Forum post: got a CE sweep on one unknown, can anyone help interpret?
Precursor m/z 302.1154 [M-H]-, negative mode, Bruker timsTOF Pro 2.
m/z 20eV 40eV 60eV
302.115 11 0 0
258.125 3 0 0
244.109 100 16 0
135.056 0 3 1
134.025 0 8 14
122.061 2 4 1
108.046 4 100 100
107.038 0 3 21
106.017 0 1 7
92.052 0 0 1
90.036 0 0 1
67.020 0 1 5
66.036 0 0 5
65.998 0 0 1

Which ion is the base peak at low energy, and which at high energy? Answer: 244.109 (C13H14N3O2-) and 108.046 (C6H6NO-), respectively.
{"fragments": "244.109 C13H14N3O2-; 134.025 C7H4NO2-; 108.046 C6H6NO-; 107.038 C6H5NO-", "formula": "C15H17N3O4", "smiles": "CCn1ccc(CC(=O)Nc2cccc(OCC(=O)O)c2)n1"}
